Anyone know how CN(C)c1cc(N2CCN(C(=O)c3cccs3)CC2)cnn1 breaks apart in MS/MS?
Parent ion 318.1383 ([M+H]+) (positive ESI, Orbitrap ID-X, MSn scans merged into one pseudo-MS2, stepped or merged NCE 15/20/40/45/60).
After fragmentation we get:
INTENSE (30-100%): [110.9897 [C5H3OS+], 318.1383 [C15H20N5OS+]]
MODERATE (5-30%): [56.9793, 70.0648 [C4H8N+], 111.9850, 129.9958, 180.0478 [C9H10NOS+], 195.0587 [C9H11N2OS+], 233.1401]
FAINT (0-5%): [141.0120, 148.0869 [C8H10N3+], 165.1135 [C8H13N4+]]
